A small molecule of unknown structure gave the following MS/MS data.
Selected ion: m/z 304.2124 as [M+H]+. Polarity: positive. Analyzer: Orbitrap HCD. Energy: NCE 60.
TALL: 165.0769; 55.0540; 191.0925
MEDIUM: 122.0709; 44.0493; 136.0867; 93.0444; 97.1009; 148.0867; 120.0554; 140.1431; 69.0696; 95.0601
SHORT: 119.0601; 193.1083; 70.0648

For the [M+H]+ case the neutral comes to 304.2124 - 1.0073 = 303.2051 Da.
5 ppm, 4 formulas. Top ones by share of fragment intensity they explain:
C16H33NS2 -1.1 ppm, 37%
C15H29NO5 +1.8 ppm, 37%
C16H25N5O -2.6 ppm, 100%
Only C16H25N5O explains m/z 122.0709, assigning it to C6H8N3+; C16H33NS2 does not.
Final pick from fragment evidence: C16H25N5O, at -2.6 ppm, RDBE 7.
Taking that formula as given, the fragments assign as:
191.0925 C9H11N4O+, loss of C7H15N
165.0769 C7H9N4O+, loss of C9H17N
122.0709 C6H8N3+, loss of C10H18N2O
55.0540 C4H7+, loss of C12H19N5O
44.0493 C2H6N+, loss of C14H20N4O
Answer: C16H25N5O, NC(=O)c1cc(N2CCN(CC3CCCCC3)CC2)ncn1
